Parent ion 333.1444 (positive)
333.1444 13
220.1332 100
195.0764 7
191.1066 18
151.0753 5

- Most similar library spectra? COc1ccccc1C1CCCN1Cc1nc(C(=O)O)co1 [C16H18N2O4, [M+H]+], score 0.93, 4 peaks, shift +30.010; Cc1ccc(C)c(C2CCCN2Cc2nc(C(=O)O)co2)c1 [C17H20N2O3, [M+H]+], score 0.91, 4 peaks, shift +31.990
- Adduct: [M+H]+
- Monoisotopic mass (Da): 332.1372
- MolecularFormula: C17H20N2O5
- Determine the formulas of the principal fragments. 220.1332 C13H18NO2+; 195.0764 C9H11N2O3+; 191.1066 C12H15O2+
- What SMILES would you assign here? COc1ccc(OC)c(C2CCCN2Cc2nc(C(=O)O)co2)c1
- MS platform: Orbitrap ID-X
- Which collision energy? NCE 20
